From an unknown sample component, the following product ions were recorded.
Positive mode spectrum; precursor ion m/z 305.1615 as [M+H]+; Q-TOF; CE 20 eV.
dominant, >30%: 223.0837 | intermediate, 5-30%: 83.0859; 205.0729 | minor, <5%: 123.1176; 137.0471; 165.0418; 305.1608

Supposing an [M+H]+ ion, M works out to 305.1615 - 1.0073 = 304.1542 Da.
Elemental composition C15H20N4O3 (+2.2 ppm, RDBE 8), picked from 20 formulas within 10 ppm.
Going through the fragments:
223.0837 C9H11N4O3+, loss of C6H10
205.0729 C9H9N4O2+, loss of C6H12O
165.0418 C6H5N4O2+, loss of C9H16O
83.0859 C6H11+, loss of C9H10N4O3
Parts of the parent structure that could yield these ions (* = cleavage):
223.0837 *OC(CC)c1nc(-c2cc(O)ncn2)no1
205.0729 *C(CC)c1nc(-c2cc(O)ncn2)no1
165.0418 *c1nc(-c2cc(O)ncn2)no1
83.0859 *C1CCCCC1
Spectrum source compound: CCC(OC1CCCCC1)c1nc(-c2cc(O)ncn2)no1, C15H20N4O3.
